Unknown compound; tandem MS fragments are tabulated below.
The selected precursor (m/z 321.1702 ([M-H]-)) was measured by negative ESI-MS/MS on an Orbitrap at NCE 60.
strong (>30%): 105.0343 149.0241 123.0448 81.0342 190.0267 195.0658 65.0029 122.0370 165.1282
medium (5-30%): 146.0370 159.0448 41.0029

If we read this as [M-H]-, the neutral should be 321.1702 + 1.0073 = 322.1775 Da.
Formula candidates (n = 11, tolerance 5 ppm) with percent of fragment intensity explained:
C16H28F2O2S -1.0 ppm, 79%
C12H27N4O4P +1.5 ppm, 52%
C18H26O5 -1.7 ppm, 100%
C11H23FN6O4 +3.1 ppm, 61%
C11H26N6O3S -3.8 ppm, 48%
Assigned: C18H26O5; ppm error -1.7; rings + double bonds 6.
Interpreting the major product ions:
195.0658 C10H11O4-, loss of C8H14O
190.0267 C10H6O4-, loss of C8H19O
165.1282 C11H17O-, loss of C7H8O4
149.0241 C8H5O3-, loss of C10H20O2
146.0370 C9H6O2-, loss of C9H19O3
123.0448 C7H7O2-, loss of C11H18O3
122.0370 C7H6O2-, loss of C11H19O3
105.0343 C7H5O-, loss of C11H20O4
81.0342 C5H5O-, loss of C13H20O4
Identified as Cytosporone b (C18H26O5); SMILES: CCCCCCCC(=O)c1c(O)cc(O)cc1CC(=O)OCC
Which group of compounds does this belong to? Carbonyl compounds
Reported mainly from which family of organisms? Diaporthaceae
